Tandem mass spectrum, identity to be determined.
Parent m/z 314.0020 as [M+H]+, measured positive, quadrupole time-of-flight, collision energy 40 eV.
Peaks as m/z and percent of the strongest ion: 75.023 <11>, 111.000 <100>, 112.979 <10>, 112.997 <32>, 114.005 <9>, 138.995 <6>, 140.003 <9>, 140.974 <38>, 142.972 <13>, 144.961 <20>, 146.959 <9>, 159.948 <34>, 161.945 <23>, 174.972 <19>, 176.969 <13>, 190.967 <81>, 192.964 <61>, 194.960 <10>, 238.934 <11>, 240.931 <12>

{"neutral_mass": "312.9942", "formula": "C10H13Cl2NO4S", "groups": "alcohol, methoxy, sulfonamide, benzene ring, aryl chloride", "smiles": "COc1c(S(=O)(=O)NCCCO)ccc(Cl)c1Cl", "name": "3,4-dichloro-N-(3-hydroxypropyl)-2-methoxybenzene-1-sulfonamide"}
